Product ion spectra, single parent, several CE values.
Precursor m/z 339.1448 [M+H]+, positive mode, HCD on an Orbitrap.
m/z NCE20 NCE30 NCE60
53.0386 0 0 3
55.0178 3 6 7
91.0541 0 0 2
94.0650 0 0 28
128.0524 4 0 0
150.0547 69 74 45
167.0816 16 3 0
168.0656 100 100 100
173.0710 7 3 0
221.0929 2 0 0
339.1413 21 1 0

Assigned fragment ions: 167.0816 C8H11N2O2+, 150.0547 C8H8NO2+, 94.0650 C6H8N+
Determine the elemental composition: C18H18N4O3
Best-matching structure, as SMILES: Cc1cc(C)c(C(=O)NCCc2nc(-c3ccccc3)no2)c(=O)[nH]1
Name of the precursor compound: EiM08-38895
